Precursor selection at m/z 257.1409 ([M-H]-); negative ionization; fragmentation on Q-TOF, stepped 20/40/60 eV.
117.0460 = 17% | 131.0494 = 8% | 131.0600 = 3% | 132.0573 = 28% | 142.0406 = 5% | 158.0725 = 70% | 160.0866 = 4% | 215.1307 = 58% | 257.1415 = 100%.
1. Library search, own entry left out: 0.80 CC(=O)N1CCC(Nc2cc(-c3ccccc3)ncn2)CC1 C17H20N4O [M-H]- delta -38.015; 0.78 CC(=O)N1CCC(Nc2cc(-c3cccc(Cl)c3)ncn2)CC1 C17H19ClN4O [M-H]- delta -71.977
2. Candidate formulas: C14H18N4O (+0.4 ppm), C13H22O5 (+5.6 ppm), C13H23ClN2O (-6.6 ppm); 10 CHNOPSFCl formulas within 10 ppm
3. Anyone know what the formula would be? C14H18N4O
4. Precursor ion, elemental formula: C14H17N4O-
5. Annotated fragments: 215.1307 C12H15N4-; 160.0866 C9H10N3-; 158.0725 C9H8N3-; 142.0406 C8H4N3-; 132.0573 C7H6N3-; 131.0600 C8H7N2-; 117.0460 C7H5N2-
6. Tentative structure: CC(=O)N1CCCN(c2nc3ccccc3[nH]2)CC1
7. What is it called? 1-[4-(1H-1,3-benzodiazol-2-yl)-1,4-diazepan-1-yl]ethan-1-one
